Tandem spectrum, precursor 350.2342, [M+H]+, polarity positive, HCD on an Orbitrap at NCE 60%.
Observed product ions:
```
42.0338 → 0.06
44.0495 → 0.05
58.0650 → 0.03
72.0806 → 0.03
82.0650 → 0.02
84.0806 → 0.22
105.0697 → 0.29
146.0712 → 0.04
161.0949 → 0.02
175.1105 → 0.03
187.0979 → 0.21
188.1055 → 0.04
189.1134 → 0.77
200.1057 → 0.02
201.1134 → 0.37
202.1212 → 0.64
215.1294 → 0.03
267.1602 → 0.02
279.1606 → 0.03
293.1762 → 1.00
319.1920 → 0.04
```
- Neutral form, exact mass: 349.2266
- Name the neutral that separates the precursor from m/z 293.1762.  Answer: C3H7N
- Molecular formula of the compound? C21H27N5
- Ring/double-bond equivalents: 11
- Which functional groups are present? tertiary amine, aniline nitrogen, benzene ring, piperazine, pyrimidine
- Annotated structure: c1ccc(CCn2c(C)c(C)c3c(N4CCN(C)CC4)ncnc32)cc1
